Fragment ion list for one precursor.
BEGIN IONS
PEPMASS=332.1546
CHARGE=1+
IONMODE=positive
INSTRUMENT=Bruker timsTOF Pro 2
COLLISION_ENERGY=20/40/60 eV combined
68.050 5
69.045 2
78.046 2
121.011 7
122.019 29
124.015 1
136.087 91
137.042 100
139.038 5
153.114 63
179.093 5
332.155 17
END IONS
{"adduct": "[M+H]+", "formula": "C16H21N5OS", "smiles": "c1cc(SC)ccc1CNC(=O)NC1CCCn2nc(C)nc21"}
